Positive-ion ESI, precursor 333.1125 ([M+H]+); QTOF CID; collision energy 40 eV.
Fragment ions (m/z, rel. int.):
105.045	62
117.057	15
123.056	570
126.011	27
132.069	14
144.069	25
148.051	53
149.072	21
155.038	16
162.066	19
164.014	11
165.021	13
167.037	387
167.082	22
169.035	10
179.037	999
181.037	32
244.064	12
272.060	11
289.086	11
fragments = 179.037 C9H8ClN2+; 167.037 C8H8ClN2+; 123.056 C6H7N2O+; 105.045 C6H5N2+
formula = C16H17ClN4O2
groups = alcohol; aniline nitrogen; benzene ring; pyridine; imidazole; aryl chloride
smiles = O(CCO)c1ccc(NCc2nc3cc(Cl)ccc3n2C)cn1
